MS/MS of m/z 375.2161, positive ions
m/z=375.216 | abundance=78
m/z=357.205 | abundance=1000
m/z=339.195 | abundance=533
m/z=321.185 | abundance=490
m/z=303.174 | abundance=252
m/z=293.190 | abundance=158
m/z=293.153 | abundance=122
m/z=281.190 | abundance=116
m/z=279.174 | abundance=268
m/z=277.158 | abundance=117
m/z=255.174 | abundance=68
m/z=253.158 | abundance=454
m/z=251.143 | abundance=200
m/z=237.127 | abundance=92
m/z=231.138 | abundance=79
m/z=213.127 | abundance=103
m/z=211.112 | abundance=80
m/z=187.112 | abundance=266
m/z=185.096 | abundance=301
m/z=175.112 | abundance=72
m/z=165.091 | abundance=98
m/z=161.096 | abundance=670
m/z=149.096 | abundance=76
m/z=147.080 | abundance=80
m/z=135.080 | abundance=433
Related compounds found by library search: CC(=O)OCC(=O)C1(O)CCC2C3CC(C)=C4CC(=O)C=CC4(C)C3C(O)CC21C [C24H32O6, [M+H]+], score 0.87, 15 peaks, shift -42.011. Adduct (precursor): [M+H]+. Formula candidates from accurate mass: C17H31ClN4O3 (+0.9 ppm), C22H30O5 (-1.3 ppm), C13H32FN4O5P (-1.6 ppm), C12H32Cl2N8O (+3.2 ppm), C15H27F5N4O (-4.5 ppm); 25 CHNOPSFCl formulas within 5 ppm. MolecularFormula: C22H30O5. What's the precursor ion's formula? C22H31O5+. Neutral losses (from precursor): H2O (water) to 357.205, H4O2 (two waters) to 339.195. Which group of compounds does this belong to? Hydroxysteroids. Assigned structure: OCC(=O)C1(O)CCC2C3CC(C)C4=CC(=O)C=CC4(C)C3C(O)CC21C. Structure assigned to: methylprednisolone. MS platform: Orbitrap ID-X. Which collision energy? NCE 15%.
